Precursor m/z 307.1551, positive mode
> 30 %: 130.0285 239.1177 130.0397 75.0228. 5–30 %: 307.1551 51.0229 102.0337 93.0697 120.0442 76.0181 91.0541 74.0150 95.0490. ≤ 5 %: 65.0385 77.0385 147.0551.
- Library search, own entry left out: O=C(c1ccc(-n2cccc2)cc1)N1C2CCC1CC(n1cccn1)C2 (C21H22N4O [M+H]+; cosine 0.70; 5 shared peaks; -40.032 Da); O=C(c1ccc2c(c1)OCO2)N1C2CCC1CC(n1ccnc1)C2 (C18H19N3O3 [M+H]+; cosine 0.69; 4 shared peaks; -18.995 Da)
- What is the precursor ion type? [M+H]+
- Formula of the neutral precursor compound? C18H18N4O
- Note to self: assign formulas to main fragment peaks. 239.1177 C15H15N2O+; 130.0285 C8H4NO+; 102.0337 C7H4N+; 75.0228 C6H3+; 51.0229 C4H3+
- What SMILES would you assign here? N#Cc1cccc(C(=O)N2C3CCC2CC(n2cccn2)C3)c1
- Instrument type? Orbitrap ID-X, MSn scans merged into one pseudo-MS2
- Collision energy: NCE 20/30/40/60 merged
